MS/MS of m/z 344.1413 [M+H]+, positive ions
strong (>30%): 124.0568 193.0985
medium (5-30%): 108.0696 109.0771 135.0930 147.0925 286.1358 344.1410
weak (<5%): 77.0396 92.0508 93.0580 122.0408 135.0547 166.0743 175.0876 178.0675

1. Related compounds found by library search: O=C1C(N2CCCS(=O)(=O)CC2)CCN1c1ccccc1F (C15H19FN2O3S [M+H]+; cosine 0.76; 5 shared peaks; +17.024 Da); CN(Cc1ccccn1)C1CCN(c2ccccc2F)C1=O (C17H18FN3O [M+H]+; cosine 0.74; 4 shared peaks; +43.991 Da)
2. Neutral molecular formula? C18H18FN3O3
3. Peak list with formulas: 286.1358 C16H17FN3O+; 124.0568 C7H7FN+
4. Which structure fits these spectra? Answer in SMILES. O=C(CO)Nc1cccc(NC2CCN(c3ccccc3F)C2=O)c1
5. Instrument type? Bruker timsTOF Pro 2
6. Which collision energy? 20/40/60 eV combined
7. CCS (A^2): 179.0
